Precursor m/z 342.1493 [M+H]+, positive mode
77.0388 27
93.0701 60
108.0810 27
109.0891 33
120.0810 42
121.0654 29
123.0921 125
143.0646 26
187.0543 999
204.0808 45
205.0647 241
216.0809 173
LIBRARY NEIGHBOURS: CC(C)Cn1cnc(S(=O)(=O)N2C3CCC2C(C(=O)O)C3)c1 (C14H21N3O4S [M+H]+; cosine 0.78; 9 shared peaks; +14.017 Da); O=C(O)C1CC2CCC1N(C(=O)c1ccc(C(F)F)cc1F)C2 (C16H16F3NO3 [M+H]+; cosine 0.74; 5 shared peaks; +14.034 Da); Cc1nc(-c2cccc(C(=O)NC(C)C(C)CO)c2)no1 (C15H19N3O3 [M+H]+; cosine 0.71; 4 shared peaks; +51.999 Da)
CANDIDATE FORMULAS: C8H20F5N7S (-0.2 ppm), C10H18F3N7O3 (-0.9 ppm), C18H22F3NS (-1.4 ppm), C15H23N3O4S (+3.2 ppm); 53 CHNOPSFCl formulas within 10 ppm
FORMULA: C15H23N3O4S
FRAGMENTS: 216.0809 C8H14N3O2S+, 123.0921 C7H11N2+, 120.0810 C8H10N+, 109.0891 C7H11N+, 93.0701 C7H9+
SMILES: CC(C)c1nc(S(=O)(=O)N2CCC3(CC2)CC3C(=O)O)cn1C
INSTRUMENT: Bruker timsTOF Pro 2
COLLISION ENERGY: 40 eV
